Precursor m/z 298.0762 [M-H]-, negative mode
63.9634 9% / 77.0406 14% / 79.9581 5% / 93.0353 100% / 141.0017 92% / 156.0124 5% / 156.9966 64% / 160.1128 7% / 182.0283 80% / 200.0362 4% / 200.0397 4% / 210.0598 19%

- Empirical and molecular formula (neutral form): C13H17NO5S
- How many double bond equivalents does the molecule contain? 6
- 2D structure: CCC1COCCN1S(=O)(=O)c1ccccc1C(=O)O
- Instrument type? Bruker timsTOF Pro 2
- CE: 20/40/60 eV combined
- CCS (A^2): 161.5
